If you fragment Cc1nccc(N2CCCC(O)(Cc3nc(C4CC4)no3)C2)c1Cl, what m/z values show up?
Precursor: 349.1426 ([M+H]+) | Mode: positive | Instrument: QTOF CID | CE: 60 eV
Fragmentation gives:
225.079 100 C11H14ClN2O+
155.038 86 C7H8ClN2+
128.027 81 C6H7ClN+
169.053 66 C8H10ClN2+
127.019 38
147.092 30 C9H11N2+
161.108 26 C10H13N2+
143.037 25 C6H8ClN2+
189.102 23 C11H13N2O+
133.077 20 C8H9N2+
142.036 16
197.047 13 C9H10ClN2O+
Collision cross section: 180.4
